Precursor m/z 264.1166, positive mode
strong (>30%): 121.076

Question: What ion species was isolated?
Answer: [M]+
Question: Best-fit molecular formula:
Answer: C13H18N3OS+
Question: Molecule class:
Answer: Aminopyridines and derivatives
Question: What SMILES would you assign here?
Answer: c1(N)nc(C)ccc1C[n+]1csc(CCO)c1C
Question: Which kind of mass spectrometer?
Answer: Orbitrap ID-X
Question: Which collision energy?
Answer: NCE 15%
